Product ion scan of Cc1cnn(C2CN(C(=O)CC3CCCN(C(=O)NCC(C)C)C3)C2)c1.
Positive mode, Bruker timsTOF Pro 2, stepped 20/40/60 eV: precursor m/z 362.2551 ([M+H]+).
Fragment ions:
Big peaks (> 30 %): 126.092 [C7H12NO+],138.103 [C7H12N3+],263.188 [C14H23N4O+],289.166 [C15H21N4O2+],362.256 [C19H32N5O2+] | Mid-size peaks (5–30 %): 82.029 [C4H4NO+],83.060 [C4H7N2+],121.077 [C7H9N2+],124.076 [C7H10NO+]
CCS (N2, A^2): 196.5
